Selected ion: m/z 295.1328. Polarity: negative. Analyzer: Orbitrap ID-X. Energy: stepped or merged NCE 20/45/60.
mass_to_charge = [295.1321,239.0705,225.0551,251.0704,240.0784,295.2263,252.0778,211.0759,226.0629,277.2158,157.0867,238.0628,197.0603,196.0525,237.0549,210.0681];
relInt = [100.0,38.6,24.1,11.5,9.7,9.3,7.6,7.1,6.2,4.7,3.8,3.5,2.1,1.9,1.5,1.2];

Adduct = [M-H]-
Neutral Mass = 296.1412
Formula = C19H20O3
Class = Dibenzofurans
Smiles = CC(C)=CCc1c(O)cc2oc3cc(C)cc(O)c3c2c1C
